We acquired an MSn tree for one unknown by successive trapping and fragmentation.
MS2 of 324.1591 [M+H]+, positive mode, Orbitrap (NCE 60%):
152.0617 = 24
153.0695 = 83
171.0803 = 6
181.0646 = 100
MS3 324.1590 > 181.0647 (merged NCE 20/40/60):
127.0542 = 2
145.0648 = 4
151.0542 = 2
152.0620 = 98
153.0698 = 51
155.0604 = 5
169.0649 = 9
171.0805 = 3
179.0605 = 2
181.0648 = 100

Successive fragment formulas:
C20H22NO3+ -(C7H13NO2)-> C13H9O+
Q: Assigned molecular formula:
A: C20H21NO3
Q: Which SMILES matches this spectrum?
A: CCOC(=O)C1CCCN1C(=O)c1ccc(-c2ccccc2)cc1
Q: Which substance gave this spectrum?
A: ethyl 1-([1,1'-biphenyl]-4-ylcarbonyl)-2-pyrrolidinecarboxylate
